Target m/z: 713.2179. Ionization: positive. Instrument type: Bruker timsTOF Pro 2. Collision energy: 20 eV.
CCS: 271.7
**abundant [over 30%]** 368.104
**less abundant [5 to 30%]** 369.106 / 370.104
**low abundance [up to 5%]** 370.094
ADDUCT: [2M+Na]+
FORMULA: C17H19N3O3S
FRAGMENTS: 368.104 C17H19N3NaO3S+
